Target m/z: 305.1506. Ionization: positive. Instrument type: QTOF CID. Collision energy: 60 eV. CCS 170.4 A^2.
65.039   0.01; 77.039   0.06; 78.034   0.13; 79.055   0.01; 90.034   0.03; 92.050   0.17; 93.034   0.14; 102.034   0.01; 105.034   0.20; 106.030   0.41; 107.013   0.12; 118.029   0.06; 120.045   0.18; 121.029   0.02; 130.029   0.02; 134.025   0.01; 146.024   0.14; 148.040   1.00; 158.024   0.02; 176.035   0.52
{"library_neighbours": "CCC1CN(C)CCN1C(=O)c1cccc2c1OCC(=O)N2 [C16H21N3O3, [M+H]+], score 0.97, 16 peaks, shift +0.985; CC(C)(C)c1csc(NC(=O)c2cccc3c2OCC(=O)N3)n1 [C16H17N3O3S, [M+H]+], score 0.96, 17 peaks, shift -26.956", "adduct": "[M+H]+", "candidate_formulas": "C8H22ClFN6O3 (+2.4 ppm), C16H20N2O4 (+3.3 ppm), C13H24ClF3O2 (+5.4 ppm), C16H21ClN4 (-7.1 ppm), C13H21F5O2 (-9.4 ppm); 31 CHNOPSFCl formulas within 10 ppm", "formula": "C16H20N2O4", "precursor_ion": "C16H21N2O4+", "fragments": "176.035 C9H6NO3+; 148.040 C8H6NO2+; 146.024 C8H4NO2+; 120.045 C7H6NO+; 106.030 C6H4NO+; 105.034 C7H5O+; 93.034 C6H5O+; 92.050 C6H6N+", "smiles": "CC1CC(CO)CCN1C(=O)c1cccc2c1OCC(=O)N2"}
